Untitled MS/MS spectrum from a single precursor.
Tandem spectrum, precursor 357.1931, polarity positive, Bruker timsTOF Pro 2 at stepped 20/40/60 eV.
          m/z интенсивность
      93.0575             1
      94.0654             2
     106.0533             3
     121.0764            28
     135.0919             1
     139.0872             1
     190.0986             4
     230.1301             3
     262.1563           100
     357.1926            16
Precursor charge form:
[M+H]+
Formula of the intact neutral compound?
C19H24N4O3
Assigned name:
2-[(2S,4R)-4-methoxy-2-[(pyridin-3-yloxy)methyl]pyrrolidine-1-carbonyl]-N,N-dimethylpyridin-4-amine
Give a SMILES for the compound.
COC1CC(COc2cccnc2)N(C(=O)c2cc(N(C)C)ccn2)C1
